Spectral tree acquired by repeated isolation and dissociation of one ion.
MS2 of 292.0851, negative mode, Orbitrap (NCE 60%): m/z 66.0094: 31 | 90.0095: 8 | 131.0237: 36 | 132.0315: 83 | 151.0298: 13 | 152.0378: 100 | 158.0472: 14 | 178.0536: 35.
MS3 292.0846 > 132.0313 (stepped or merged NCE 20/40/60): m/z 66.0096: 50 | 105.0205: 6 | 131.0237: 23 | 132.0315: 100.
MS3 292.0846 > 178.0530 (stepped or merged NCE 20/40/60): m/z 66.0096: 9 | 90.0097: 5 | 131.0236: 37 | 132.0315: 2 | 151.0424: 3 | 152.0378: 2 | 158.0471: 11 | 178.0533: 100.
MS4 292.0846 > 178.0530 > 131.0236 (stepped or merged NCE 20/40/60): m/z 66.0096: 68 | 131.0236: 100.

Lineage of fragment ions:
C12H11FN5O3- -(C7H9FO3)-> C5H2N5-
C12H11FN5O3- -(C5H6O3)-> C7H5FN5- -(C2H4F)-> C5HN5-
Adduct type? [M-H]-
Suggest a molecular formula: C12H12FN5O3
Exam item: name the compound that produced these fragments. Islatravir
Annotated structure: C#CC1(CO)OC(n2cnc3c(N)nc(F)nc32)CC1O
